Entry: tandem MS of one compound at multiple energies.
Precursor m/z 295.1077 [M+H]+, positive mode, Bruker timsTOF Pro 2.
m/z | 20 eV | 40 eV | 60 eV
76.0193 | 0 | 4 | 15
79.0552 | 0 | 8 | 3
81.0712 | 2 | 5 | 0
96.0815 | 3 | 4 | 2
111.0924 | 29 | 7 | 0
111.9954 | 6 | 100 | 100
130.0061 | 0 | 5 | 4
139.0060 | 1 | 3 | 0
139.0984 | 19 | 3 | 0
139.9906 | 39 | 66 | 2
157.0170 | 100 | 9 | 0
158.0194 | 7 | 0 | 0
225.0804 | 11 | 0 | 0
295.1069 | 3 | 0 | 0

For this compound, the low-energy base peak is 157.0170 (C6H6ClN2O+) and the high-energy base peak is 111.9954 (C5H3ClN+).
Fragments: 225.0804 C11H14ClN2O+, 157.0170 C6H6ClN2O+, 139.9906 C6H3ClNO+, 139.0984 C6H11N4+, 111.9954 C5H3ClN+, 76.0193 C5H2N+
Formula: C12H15ClN6O
Smiles: CCC(CC)(NC(=O)c1ccc(Cl)cn1)c1nnn[nH]1
